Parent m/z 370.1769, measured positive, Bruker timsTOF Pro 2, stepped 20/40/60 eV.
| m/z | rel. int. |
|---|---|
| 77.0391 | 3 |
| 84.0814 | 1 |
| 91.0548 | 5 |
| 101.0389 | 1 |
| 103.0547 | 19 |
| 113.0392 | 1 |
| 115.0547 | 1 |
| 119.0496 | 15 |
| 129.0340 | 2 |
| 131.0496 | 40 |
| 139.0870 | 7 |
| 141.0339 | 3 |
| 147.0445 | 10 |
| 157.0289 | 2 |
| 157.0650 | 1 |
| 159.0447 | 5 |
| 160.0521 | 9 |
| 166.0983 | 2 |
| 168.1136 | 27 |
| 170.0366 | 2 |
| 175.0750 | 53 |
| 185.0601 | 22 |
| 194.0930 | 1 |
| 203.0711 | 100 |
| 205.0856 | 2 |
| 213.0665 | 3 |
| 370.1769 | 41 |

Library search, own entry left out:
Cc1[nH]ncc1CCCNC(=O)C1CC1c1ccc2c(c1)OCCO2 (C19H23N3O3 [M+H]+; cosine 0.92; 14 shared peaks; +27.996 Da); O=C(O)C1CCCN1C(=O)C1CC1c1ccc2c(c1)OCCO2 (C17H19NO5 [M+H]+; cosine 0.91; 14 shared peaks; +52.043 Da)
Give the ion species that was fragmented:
[M+H]+
Predicted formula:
C20H23N3O4
Substructure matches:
amide, benzene ring, piperidine
Any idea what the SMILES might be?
Cc1noc(C2CCCN(C(=O)C3CC3c3ccc4c(c3)OCCO4)C2)n1
